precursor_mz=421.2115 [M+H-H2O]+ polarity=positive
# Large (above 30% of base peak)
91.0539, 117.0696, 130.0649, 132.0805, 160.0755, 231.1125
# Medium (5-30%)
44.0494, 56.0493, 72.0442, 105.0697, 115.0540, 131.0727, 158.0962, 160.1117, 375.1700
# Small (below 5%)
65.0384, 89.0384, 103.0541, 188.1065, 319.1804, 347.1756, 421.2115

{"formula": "C25H30N2O5", "fragments": "231.1125 C13H15N2O2+; 132.0805 C9H10N+; 117.0696 C9H9+", "diagnostic_ions": "91.0539 = benzyl/tropylium", "smiles": "CCOC(=O)C(CCc1ccccc1)NC(C)C(=O)N1Cc2ccccc2CC1C(=O)O", "name": "quinapril", "instrument": "Orbitrap ID-X, MSn scans merged into one pseudo-MS2", "collision_energy": "merged NCE 15/20/40/60"}
